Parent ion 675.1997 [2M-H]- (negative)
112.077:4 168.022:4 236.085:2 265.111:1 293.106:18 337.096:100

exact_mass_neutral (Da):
338.1033
Which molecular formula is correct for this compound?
C16H19ClN2O4
Write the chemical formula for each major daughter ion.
337.096 C16H18ClN2O4-, 293.106 C15H18ClN2O2-, 168.022 C8H7ClNO-, 112.077 C6H10NO-
Substructure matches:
carboxylic acid, amide, benzene ring, piperidine, aryl chloride
Canonical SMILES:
CNC(=O)C1CCC(C(=O)O)N(C(=O)c2cccc(Cl)c2C)C1
MS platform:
Bruker timsTOF Pro 2
Which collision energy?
stepped 20/40/60 eV
CCS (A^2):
254.8
